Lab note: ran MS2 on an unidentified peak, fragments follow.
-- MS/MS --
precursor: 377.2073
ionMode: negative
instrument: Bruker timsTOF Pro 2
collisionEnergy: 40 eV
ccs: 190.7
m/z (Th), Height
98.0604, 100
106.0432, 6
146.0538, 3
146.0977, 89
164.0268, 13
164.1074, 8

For [M+HCOO]- the neutral molecule weighs 377.2073 - 44.9982 = 332.2091.
Accurate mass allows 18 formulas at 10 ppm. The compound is C19H28N2O3 (-2.7 ppm, 7 rings plus double bonds).
Product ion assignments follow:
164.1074 C10H14NO-, loss of C10H15NO4
146.0977 C10H12N-, loss of C10H17NO5
106.0432 C7H6O-, loss of C13H23N2O4
98.0604 C5H8NO-, loss of C15H21NO4
Bond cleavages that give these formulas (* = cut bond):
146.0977 *NCC(C)(C)c1ccccc1*
106.0432 *c1ccccc1OC
98.0604 *NC(=O)C1CC1C
The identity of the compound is COc1ccccc1C(C)(C)CNC(=O)CCNC(=O)C1CC1C, formula C19H28N2O3.
